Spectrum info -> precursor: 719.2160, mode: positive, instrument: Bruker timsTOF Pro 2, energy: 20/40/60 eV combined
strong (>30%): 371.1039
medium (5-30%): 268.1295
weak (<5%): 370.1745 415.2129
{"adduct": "[2M+Na]+", "formula": "C17H20N2O4S", "fragments": "371.1039 C17H20N2NaO4S+"}
